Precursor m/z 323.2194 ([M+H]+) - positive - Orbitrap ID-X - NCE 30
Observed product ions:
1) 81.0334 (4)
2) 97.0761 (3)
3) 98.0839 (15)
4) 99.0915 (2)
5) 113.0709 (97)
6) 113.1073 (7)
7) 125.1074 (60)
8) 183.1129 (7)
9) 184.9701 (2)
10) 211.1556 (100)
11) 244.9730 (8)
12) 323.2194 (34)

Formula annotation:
C15H26N6O2
Write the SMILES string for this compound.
CC(C)c1nc(CN2CCN(CCN3CCNC3=O)CC2)no1
